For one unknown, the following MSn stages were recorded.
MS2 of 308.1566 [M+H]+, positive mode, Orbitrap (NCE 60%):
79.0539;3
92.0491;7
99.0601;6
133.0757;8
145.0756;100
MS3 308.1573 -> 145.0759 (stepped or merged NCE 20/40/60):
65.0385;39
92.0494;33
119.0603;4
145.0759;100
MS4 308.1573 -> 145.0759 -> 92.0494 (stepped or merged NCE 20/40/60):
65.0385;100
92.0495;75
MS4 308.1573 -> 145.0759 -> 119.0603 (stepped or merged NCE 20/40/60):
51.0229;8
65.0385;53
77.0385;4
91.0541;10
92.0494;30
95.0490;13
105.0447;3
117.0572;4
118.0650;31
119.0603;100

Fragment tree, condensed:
C16H20F2N3O+ -(C7H11F2NO)-> C9H9N2+ -(C3H3N)-> C6H6N+
C16H20F2N3O+ -(C7H11F2NO)-> C9H9N2+ -(C2H2)-> C7H7N2+
Formula: C16H19F2N3O
Smiles: O=C(NCCc1nc2ccccc2[nH]1)C1CCCC(F)(F)C1
